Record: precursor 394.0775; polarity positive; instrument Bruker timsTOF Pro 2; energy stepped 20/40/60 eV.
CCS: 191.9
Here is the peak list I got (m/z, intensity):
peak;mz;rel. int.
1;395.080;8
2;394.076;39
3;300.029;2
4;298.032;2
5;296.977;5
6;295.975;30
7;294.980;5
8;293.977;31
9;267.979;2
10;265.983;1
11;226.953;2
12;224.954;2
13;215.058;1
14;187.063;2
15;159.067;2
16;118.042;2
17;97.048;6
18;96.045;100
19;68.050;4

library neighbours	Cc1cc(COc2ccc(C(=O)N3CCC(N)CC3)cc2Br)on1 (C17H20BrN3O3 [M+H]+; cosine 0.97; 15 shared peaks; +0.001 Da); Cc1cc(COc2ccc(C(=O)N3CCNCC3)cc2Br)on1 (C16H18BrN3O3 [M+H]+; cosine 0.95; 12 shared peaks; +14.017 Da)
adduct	[M+H]+
formula	C17H20BrN3O3
fragments	293.977 C12H9BrNO3+, 96.045 C5H6NO+, 68.050 C4H6N+
smiles	Cc1cc(COc2ccc(C(=O)N3CCC(CN)C3)cc2Br)on1
